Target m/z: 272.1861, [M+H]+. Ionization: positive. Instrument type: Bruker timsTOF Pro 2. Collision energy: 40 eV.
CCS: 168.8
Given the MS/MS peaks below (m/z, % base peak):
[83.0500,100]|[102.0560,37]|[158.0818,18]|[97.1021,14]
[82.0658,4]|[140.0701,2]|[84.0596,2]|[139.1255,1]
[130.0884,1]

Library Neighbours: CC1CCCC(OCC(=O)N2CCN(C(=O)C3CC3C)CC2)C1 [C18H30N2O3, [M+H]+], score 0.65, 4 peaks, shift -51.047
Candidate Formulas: C14H25NO4 (+1.7 ppm), C7H22FN7O3 (+7.4 ppm), C12H22FN5O (-7.4 ppm); 6 CHNOPSFCl formulas within 10 ppm
Formula: C14H25NO4
Fragments: 158.0818 C7H12NO3+; 102.0560 C4H8NO2+; 97.1021 C7H13+; 83.0500 C5H7O+; 82.0658 C5H8N+
Name: 2-methyl-3-{2-[(4-methylcyclohexyl)oxy]acetamido}butanoic acid
Smiles: CC1CCC(OCC(=O)NC(C)C(C)C(=O)O)CC1
